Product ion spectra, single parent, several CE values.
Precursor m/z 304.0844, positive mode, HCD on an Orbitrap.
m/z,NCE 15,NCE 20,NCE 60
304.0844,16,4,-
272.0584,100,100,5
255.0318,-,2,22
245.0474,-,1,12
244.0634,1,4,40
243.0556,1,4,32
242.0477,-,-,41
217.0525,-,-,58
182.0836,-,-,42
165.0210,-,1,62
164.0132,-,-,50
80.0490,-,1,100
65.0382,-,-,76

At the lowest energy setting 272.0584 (C14H11ClN3O+) is the base peak; at the highest, 80.0490 (C5H6N+) is.
Q: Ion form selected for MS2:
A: [M+H]+
Q: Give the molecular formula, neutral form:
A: C15H14ClN3O2
Q: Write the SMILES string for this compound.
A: COC(CNc1ncnc2ccc(Cl)cc12)c1ccco1
